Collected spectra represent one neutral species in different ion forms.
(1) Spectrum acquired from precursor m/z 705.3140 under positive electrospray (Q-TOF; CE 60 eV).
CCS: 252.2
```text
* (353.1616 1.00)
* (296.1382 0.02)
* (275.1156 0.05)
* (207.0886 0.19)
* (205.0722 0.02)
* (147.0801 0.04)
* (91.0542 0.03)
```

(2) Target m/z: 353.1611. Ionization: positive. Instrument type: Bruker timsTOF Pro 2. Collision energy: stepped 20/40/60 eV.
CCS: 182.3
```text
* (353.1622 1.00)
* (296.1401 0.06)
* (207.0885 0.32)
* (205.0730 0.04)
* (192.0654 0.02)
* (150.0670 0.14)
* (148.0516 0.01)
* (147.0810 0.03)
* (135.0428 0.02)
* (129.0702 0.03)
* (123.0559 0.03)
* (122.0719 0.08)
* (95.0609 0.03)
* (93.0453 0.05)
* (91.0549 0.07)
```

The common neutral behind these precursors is 352.1534 from 705.3140 as [2M+H]+; 352.1538 from 353.1611 as [M+H]+.
Which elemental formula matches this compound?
C19H20N4O3
Assigned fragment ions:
from the [M+H]+ precursor, 207.0885 C9H11N4O2+, 205.0730 C9H9N4O2+, 150.0670 C7H8N3O+, 91.0549 C7H7+
Output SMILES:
Cn1c(=O)c2cc(NC(=O)CCCc3ccccc3)cnc2n(C)c1=O
